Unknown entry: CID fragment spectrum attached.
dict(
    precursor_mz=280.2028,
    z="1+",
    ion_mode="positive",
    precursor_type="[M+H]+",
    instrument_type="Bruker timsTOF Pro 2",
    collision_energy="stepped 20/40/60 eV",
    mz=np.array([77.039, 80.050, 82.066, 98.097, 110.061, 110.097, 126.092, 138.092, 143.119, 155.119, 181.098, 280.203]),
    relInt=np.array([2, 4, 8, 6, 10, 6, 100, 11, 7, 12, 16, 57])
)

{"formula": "C15H25N3O2", "smiles": "O=C(NCc1c(CC)noc1CC)NC1CCCC1C"}
